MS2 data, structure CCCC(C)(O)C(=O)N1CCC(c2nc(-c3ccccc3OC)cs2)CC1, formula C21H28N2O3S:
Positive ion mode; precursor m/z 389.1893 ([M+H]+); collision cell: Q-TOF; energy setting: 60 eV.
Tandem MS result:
m/z 150.0145 (928) m/z 165.0301 (611) m/z 177.0254 (429) m/z 192.0493 (631) m/z 204.0489 (999) m/z 228.0487 (470) m/z 242.0646 (977) m/z 258.0958 (428)
